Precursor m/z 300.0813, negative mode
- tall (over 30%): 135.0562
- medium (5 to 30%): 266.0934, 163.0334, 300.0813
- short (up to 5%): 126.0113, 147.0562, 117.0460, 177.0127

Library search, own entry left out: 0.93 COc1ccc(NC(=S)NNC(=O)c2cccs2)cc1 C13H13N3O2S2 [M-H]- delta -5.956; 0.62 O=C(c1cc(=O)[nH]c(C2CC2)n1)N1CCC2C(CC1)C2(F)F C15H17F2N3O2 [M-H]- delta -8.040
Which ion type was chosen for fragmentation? [M-H]-
Neutral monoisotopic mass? 301.0885
Predicted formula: C15H15N3O2S
Which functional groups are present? amide; methoxy; aniline nitrogen; benzene ring
Annotation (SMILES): COc1ccccc1NC(=S)NNC(=O)c1ccccc1
Name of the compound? 2-benzoyl-N-(2-methoxyphenyl)hydrazinecarbothioamide
Instrument: Orbitrap ID-X
CE: NCE 20
